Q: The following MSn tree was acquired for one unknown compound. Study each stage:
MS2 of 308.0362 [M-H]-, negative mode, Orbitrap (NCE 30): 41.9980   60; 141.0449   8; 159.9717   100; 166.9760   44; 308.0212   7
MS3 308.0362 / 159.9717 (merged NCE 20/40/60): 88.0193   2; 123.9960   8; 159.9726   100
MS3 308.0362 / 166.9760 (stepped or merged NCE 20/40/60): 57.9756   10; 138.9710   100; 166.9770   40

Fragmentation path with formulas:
C14H12Cl2N3O-, minus C8H8N2O gives C6H4Cl2N-
Question: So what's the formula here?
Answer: C14H13Cl2N3O
Question: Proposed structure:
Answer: O=C(NCCc1ccncc1)Nc1ccc(Cl)c(Cl)c1
Question: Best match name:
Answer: N-(3,4-dichlorophenyl)-N'-[2-(4-pyridinyl)ethyl]urea
